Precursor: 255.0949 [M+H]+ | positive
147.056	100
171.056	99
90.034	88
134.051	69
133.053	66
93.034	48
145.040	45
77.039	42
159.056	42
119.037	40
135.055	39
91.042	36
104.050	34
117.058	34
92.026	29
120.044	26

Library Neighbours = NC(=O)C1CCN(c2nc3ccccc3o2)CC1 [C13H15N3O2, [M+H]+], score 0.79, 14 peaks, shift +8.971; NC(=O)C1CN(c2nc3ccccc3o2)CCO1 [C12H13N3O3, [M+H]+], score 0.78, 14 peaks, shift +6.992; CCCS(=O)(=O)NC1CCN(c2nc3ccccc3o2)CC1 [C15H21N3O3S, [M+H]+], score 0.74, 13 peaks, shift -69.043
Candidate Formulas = C13H16FO2P (+1.7 ppm), C12H12F2N2O2 (+3.7 ppm), C9H19ClN2O2S (+8.1 ppm); 17 CHNOPSFCl formulas within 10 ppm
Formula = C12H12F2N2O2
Rdbe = 7
Groups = benzene ring, morpholine
Smiles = FC(F)C1CN(c2nc3ccccc3o2)CCO1
Instrument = Bruker timsTOF Pro 2
Collision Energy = 60 eV
